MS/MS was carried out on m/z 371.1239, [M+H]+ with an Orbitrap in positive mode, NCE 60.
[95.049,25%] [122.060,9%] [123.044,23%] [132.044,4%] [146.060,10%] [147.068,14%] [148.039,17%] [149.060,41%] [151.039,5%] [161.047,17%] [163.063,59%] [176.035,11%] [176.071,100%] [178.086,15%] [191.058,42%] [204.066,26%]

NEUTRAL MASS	370.1165
CANDIDATE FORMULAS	C15H14F4N6O (+0.3 ppm), C19H18N2O6 (+0.4 ppm), C14H19ClN6O4 (+2.7 ppm), C15H25F2O4PS (-3.5 ppm); 61 CHNOPSFCl formulas within 5 ppm
FORMULA	C19H18N2O6
PRECURSOR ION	C19H19N2O6+
FRAGMENTS	204.066 C11H10NO3+, 191.058 C10H9NO3+, 176.071 C10H10NO2+, 163.063 C9H9NO2+, 95.049 C6H7O+
SMILES	COc1ccc(OC)c2[nH]c(C(=O)NC(C(=O)O)c3ccc(O)cc3)cc12
NAME	(2R)-(((4,7-dimethoxy-1H-indol-2-yl)carbonyl)amino)(4-hydroxyphenyl)ethanoic acid
